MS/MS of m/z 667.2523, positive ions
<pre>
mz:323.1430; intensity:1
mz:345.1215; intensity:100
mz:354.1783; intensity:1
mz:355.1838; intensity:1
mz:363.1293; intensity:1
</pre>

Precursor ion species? [2M+Na]+
Best-fit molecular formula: C19H18N2O3
Which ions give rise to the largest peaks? 345.1215 C19H18N2NaO3+
MS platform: Bruker timsTOF Pro 2
CE: 20 eV
Collision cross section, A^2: 257.0
